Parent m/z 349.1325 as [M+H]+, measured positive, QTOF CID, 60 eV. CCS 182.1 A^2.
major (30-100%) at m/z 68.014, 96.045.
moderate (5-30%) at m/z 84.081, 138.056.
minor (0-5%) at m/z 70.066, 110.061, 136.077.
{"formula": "C18H21ClN2O3", "smiles": "CCc1noc(C)c1C(=O)N1CCC(Oc2ccccc2Cl)CC1"}
